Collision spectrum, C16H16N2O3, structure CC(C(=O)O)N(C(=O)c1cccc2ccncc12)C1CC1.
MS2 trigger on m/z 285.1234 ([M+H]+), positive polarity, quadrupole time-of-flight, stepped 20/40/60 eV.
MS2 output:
	pic 102.046 / 54
	pic 128.050 / 143 C9H6N+
	pic 129.058 / 708 C9H7N+
	pic 142.065 / 50
	pic 143.073 / 84
	pic 154.066 / 39
	pic 156.045 / 116 C10H6NO+
	pic 156.078 / 77
	pic 158.060 / 92 C10H8NO+
	pic 167.072 / 120
	pic 168.079 / 122
	pic 170.096 / 58
	pic 172.077 / 42
	pic 174.055 / 365
	pic 196.076 / 74 C13H10NO+
	pic 197.073 / 73 C12H9N2O+
	pic 213.103 / 39 C13H13N2O+
	pic 285.124 / 999 C16H17N2O3+
CCS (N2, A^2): 163.1
